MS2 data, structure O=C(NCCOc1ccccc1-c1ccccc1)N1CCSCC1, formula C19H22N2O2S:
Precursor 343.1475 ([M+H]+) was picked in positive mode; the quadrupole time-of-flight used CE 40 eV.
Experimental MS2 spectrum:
strong (>30%): 104.053 [C4H10NS+] 130.033 [C5H8NOS+] 173.075 [C7H13N2OS+]
medium (5-30%): 70.029 [C3H4NO+] 76.022 [C2H6NS+] 87.026 [C4H7S+] 117.012 [C3H5N2OS+] 145.043 [C5H9N2OS+]
weak (<5%): 113.071 [C5H9N2O+] 132.030
CCS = 179.4
